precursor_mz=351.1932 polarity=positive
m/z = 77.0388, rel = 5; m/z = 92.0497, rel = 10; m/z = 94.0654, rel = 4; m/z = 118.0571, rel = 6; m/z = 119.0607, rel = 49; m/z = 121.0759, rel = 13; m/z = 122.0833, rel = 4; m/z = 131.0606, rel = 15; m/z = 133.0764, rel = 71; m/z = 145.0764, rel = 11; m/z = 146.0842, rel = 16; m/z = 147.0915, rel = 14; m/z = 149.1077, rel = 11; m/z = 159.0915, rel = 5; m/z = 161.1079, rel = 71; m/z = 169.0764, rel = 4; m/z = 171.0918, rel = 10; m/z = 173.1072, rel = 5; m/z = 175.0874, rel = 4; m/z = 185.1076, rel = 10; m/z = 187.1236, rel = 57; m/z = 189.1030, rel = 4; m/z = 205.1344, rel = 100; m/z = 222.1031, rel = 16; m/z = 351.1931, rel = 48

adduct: [M+H]+
formula: C19H22N6O
fragments: 205.1344 C12H17N2O+; 161.1079 C10H13N2+; 133.0764 C8H9N2+
smiles: OC1CCN(c2ccccc2NCc2nnnn2-c2ccccc2)CC1
instrument: Bruker timsTOF Pro 2
collision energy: 20/40/60 eV combined
ccs: 183.6
